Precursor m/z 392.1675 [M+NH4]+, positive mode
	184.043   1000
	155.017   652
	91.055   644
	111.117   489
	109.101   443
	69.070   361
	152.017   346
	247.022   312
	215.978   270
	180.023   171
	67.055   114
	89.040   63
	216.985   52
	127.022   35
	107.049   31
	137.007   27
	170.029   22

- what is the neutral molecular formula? C16H26N2O4S2
- Structure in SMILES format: CNS(=O)(=O)c1cccc(CNS(=O)(=O)CC2(C)CCCCC2)c1
- Instrument: Bruker timsTOF Pro 2
- Collision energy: 40 eV
- CCS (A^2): 275.7
